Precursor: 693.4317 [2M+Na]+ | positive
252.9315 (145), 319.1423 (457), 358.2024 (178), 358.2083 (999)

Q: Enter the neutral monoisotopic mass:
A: 335.2209
Q: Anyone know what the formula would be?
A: C18H29N3O3
Q: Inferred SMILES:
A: CCOC(=O)c1cnn(C2CCN(C(=O)C(C)C(C)(C)C)CC2)c1
Q: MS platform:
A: Bruker timsTOF Pro 2
Q: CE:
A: 40 eV
Q: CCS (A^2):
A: 245.0
